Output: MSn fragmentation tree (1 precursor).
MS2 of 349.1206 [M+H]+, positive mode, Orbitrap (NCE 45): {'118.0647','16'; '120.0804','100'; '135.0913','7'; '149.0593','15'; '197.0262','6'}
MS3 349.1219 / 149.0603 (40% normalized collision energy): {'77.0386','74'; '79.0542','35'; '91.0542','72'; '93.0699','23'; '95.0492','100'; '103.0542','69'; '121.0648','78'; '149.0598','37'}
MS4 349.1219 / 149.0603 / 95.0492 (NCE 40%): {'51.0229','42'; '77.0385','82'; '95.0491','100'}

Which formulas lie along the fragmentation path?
C17H21N2O4S+, minus C8H12N2O2S gives C9H9O2+, minus C3H2O gives C6H7O+
1. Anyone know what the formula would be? C17H20N2O4S
2. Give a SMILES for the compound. CCc1cccnc1CNS(=O)(=O)c1cc(C(=O)O)cc(C)c1C
